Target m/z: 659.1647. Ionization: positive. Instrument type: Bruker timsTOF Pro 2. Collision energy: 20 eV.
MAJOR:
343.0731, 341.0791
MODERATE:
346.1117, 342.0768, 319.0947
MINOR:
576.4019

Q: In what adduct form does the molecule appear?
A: [2M+Na]+
Q: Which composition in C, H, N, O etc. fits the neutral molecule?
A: C15H15ClN4O2
